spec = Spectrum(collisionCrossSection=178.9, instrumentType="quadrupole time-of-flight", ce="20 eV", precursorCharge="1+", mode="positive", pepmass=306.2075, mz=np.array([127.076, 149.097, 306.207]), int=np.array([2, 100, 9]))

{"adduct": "[M+H]+", "neutral_mass": "305.1991", "precursor_ion": "C18H28NO3+", "fragments": "149.097 C10H13O+", "formula": "C18H27NO3", "rdbe": "6", "groups": "amide; methoxy; benzene ring", "smiles": "COc1c(C)cc(CN(C)C(=O)CCC2CCCO2)cc1C"}
